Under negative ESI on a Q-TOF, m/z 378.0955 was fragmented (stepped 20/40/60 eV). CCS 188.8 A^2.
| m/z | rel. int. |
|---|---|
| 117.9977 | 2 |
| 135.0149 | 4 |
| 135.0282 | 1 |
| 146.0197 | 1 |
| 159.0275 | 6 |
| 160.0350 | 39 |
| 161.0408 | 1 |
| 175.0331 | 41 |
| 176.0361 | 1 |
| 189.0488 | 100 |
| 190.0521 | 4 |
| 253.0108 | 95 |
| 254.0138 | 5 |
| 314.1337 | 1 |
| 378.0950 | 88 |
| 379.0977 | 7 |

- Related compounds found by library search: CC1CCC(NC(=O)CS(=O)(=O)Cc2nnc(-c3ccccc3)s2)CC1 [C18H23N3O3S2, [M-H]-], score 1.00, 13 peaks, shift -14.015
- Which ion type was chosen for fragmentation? [M-H]-
- Formula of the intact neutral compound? C17H21N3O3S2
- Report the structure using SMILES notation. O=C(CS(=O)(=O)Cc1nnc(-c2ccccc2)s1)NC1CCCCC1
